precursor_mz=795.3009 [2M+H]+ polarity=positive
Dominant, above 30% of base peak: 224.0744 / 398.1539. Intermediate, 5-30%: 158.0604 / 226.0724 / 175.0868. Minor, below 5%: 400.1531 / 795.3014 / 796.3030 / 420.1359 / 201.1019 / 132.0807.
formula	C21H23N3O3S
smiles	Cc1[nH]c2ccccc2c1C(=O)NC(C)c1ccc(N2CCCS2(=O)=O)cc1
instrument	Bruker timsTOF Pro 2
collision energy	20/40/60 eV combined
ccs	272.9
